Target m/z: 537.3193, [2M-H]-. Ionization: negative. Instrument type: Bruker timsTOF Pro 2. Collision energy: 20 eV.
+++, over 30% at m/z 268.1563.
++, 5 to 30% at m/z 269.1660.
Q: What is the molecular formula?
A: C14H23NO4
Q: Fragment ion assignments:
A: 268.1563 C14H22NO4-
